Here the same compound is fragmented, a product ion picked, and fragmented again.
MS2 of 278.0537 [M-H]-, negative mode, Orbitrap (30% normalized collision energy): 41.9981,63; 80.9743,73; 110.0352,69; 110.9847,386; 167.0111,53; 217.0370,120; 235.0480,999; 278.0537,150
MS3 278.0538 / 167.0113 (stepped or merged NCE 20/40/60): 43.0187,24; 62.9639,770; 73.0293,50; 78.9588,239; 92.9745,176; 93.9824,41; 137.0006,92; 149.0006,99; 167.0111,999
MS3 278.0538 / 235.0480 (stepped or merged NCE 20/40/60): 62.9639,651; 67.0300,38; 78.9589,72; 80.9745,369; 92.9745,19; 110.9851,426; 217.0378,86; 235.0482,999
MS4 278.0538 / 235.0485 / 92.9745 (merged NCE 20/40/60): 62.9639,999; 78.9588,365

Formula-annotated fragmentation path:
C8H13N3O6P-, minus C4H5N3O gives C4H8O5P-
C8H13N3O6P-, minus CHNO gives C7H12N2O5P-, minus C6H10N2O2 gives CH2O3P-
1. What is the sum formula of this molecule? C8H14N3O6P
2. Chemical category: Diazines / Pyrimidines and pyrimidine derivatives
3. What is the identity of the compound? Cidofovir
4. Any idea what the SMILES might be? Nc1ccn(CC(CO)OCP(=O)(O)O)c(=O)n1
